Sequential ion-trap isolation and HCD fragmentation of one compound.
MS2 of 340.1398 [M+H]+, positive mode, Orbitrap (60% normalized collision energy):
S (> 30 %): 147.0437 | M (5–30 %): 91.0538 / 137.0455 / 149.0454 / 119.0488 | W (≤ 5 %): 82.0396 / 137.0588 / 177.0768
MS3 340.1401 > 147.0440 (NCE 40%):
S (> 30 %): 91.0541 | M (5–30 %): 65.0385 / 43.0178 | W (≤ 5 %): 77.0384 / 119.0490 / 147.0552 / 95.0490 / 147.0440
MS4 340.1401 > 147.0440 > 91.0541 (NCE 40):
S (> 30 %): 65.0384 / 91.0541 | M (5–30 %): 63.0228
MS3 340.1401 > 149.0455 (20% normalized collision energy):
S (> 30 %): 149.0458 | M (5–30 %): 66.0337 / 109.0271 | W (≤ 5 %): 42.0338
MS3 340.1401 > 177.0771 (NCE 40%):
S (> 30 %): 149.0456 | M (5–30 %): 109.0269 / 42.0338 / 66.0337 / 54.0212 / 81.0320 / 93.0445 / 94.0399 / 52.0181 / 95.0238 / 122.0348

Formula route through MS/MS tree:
C17H18N5O3+ -(C8H11N5O)-> C9H7O2+ -(C2O2)-> C7H7+
C17H18N5O3+ -(C11H13NO2)-> C6H5N4O+
C17H18N5O3+ -(C9H9NO2)-> C8H9N4O+
Q: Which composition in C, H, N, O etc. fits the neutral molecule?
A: C17H17N5O3
Q: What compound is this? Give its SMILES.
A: CCOc1nccn2c(CNC(=O)c3ccc(C(C)=O)cc3)nnc12
